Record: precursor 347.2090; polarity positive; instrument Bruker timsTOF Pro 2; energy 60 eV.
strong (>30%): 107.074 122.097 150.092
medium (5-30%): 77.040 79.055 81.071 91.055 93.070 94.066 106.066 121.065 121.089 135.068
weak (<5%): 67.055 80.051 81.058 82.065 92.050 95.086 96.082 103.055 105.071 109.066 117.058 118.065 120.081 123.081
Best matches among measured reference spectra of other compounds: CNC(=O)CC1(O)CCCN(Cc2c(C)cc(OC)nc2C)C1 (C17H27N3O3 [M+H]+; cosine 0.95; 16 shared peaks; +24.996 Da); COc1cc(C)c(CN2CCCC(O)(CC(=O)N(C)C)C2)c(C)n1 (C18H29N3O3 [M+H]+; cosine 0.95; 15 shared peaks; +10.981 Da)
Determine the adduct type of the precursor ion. [M+H]+
Formula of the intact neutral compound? C18H26N4O3
Which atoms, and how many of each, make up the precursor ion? C18H27N4O3+
Label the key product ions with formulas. 150.092 C9H12NO+; 122.097 C8H12N+; 107.074 C7H9N+
SMILES: c1(OC)cc(C)c(CN2CCCC(O)(Cc3nc(C)no3)C2)c(C)n1
